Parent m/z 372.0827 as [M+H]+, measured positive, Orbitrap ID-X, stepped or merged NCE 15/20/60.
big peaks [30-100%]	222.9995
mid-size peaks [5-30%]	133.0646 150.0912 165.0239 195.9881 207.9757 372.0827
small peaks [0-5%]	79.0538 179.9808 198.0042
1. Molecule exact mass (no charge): 371.0762
2. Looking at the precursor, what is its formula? C18H18N3O2S2+
3. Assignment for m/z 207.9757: C8H4N2OS2+
4. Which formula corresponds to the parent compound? C18H17N3O2S2
5. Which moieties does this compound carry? amide; methoxy; aniline nitrogen; benzene ring; thiazole
6. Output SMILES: CCc1ccc(C(=O)NC(=S)Nc2nc3ccc(OC)cc3s2)cc1
